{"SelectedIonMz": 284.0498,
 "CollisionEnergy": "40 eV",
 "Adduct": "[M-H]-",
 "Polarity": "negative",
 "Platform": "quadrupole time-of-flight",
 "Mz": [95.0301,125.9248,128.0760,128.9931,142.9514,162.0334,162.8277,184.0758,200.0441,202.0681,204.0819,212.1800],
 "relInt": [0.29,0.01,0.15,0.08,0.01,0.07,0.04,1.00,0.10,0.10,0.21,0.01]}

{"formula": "C13H13ClFNO3", "smiles": "O=C(O)C1CCCCN1C(=O)c1cccc(F)c1Cl"}
